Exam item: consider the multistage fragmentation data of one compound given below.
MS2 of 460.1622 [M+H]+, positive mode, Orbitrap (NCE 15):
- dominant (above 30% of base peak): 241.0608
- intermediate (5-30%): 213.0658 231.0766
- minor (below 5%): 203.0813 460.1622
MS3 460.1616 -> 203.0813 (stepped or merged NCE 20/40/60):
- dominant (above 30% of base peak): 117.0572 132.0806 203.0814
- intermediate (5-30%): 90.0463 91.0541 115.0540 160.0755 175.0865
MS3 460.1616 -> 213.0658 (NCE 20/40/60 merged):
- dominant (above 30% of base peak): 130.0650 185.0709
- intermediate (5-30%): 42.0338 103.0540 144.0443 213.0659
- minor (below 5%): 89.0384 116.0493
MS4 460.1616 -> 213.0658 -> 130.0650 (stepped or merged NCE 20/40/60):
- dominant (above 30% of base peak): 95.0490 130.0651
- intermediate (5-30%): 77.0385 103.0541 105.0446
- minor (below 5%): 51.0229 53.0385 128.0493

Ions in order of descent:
C24H22N5O5+ -(C13H11N3O3)-> C11H11N2O2+
C24H22N5O5+ -(C12H13N3O3)-> C12H9N2O2+ -(C3HNO2)-> C9H8N+
Elemental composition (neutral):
C24H21N5O5
Suggested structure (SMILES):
CC1(c2cccc(CNC(=O)CN3C(=O)Cn4c(cc5ccccc54)C3=O)c2)NC(=O)NC1=O
